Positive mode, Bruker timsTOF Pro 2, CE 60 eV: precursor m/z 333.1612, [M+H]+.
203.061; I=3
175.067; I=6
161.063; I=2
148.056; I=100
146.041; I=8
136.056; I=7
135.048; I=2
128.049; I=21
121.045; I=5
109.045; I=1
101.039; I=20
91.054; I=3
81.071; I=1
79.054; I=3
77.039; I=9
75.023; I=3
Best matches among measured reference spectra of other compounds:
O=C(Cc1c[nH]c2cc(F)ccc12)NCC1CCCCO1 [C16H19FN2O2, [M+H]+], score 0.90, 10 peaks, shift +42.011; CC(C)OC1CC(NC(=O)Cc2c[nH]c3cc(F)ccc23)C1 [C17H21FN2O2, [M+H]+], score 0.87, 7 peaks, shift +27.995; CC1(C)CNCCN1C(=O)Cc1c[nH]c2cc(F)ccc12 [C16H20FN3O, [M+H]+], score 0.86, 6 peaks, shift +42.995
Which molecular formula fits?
C18H21FN2O3
Write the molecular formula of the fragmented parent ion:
C18H22FN2O3+
Structural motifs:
amide, alcohol, benzene ring, indole, aryl fluoride
Propose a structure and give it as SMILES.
O=C(Cn1ccc2ccc(F)cc21)NC1CC(O)C12CCOCC2
